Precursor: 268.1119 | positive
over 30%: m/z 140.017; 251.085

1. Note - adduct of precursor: [M+H]+
2. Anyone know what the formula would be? C12H17N3O2S
3. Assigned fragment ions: 251.085 C12H15N2O2S+, 140.017 C6H6NOS+
4. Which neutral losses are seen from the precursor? H3N (ammonia) to 251.085
5. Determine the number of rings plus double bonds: 6
6. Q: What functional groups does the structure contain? amide, piperidine, thiazole
7. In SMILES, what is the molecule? NC(=O)C1CCCCN1C(=O)CCc1nccs1
8. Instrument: Bruker timsTOF Pro 2
9. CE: 20 eV
10. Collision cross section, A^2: 155.6
